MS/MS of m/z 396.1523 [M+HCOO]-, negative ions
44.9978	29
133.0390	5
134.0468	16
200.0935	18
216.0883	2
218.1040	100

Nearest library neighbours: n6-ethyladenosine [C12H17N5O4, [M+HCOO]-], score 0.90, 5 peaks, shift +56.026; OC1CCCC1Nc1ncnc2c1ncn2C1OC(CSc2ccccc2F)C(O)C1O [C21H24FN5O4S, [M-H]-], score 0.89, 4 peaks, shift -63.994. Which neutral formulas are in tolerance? C15H21N5O5 (-0.5 ppm), C15H29NO4S2 (+0.8 ppm), C12H25ClF3N3O3 (+1.3 ppm), C11H25F3N3O4P (+1.8 ppm), C17H31Cl2NS (-3.8 ppm); 25 CHNOPSFCl formulas within 5 ppm. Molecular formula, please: C15H21N5O5. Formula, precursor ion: C16H22N5O7-. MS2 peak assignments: 200.0935 C10H10N5-; 134.0468 C5H4N5-; 133.0390 C5H3N5-. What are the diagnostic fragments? 134.0468 = deprotonated adenine. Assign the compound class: Purine nucleosides. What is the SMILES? OCC1OC(n2cnc3c(NC4CCCC4O)ncnc32)C(O)C1O. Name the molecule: N-2-Hydroxycyclopentyladenosine. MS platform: Orbitrap ID-X. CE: NCE 60.
